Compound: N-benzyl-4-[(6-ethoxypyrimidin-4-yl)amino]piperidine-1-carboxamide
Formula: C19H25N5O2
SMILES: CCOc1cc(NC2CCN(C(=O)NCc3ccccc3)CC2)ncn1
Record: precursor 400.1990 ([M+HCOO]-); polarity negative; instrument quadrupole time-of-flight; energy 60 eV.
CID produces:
s [above 30% of base peak]: 193.1085
m [5-30%]: 109.0293 / 110.0337 / 138.0669 / 148.0521 / 163.0638 / 191.1041 / 221.1393
w [below 5%]: 110.0379 / 134.0349 / 152.0842 / 164.0804
Ion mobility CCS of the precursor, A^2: 204.8
